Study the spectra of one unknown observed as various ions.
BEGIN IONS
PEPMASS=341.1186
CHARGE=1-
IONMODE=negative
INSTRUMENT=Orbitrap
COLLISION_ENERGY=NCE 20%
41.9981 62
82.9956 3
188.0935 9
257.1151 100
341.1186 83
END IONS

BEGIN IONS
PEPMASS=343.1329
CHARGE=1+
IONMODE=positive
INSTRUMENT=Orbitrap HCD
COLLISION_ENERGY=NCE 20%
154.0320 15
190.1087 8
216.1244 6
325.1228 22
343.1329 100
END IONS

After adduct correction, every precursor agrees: 342.1259 from 341.1186 as [M-H]-, 342.1256 from 343.1329 as [M+H]+.
Which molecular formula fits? C16H18N6OS
Assign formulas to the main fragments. from the [M-H]- precursor, 257.1151 C12H13N6O-; 188.0935 C9H10N5-; 82.9956 C4H3S-; 41.9981 CNO-
Enter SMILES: Cc1cc(C)n(-c2ccc(NCCNC(=O)c3cccs3)nn2)n1
